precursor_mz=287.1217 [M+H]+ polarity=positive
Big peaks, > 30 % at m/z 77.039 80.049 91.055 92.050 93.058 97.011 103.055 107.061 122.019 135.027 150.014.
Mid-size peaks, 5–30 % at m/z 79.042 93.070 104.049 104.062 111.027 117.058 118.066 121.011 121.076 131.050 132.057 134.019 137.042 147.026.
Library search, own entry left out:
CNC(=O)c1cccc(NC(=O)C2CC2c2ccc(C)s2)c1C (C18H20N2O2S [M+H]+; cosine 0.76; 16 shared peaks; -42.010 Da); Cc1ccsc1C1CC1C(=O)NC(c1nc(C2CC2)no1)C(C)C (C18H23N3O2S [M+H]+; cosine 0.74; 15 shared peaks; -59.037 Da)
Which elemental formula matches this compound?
C16H18N2OS
Major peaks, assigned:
122.019 C7H6S+, 107.061 C6H7N2+, 97.011 C5H5S+, 93.058 C6H7N+, 80.049 C5H6N+
What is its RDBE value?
9
Please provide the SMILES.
Cc1ccc(C2CC2C(=O)N(C)Cc2ccncc2)s1
Which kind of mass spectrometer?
Bruker timsTOF Pro 2
CE:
60 eV
Collision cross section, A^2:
177.6
